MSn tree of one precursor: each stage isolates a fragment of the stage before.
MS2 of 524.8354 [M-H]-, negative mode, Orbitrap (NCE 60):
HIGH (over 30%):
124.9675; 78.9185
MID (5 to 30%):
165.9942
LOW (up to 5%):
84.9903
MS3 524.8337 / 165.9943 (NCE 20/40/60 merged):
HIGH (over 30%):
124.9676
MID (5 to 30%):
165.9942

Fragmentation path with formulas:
C13H5Br2F6N2O2S-, minus C8H2Br2F3NO2 gives C5H3F3NS-
Which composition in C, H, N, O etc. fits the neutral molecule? C13H6Br2F6N2O2S. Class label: Thiazoles. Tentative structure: c1(Br)cc(OC(F)(F)F)cc(Br)c1NC(=O)c1sc(C)nc1C(F)(F)F. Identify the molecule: Thifluzamide.
